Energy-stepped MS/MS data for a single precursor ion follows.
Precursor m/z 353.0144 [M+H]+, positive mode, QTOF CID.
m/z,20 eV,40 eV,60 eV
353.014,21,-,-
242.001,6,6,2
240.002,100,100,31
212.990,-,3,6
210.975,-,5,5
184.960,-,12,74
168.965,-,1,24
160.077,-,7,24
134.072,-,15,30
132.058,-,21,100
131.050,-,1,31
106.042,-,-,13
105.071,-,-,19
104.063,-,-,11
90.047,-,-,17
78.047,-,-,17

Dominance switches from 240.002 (C10H11BrNO+) to 132.058 (C9H8O+) across the collision energy range.
Chemical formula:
C14H13BrN2O4
SMILES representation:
O=C(O)c1coc(CN2CCOc3ccc(Br)cc3C2)n1
Compound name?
2-[(7-bromo-2,3,4,5-tetrahydro-1,4-benzoxazepin-4-yl)methyl]-1,3-oxazole-4-carboxylic acid
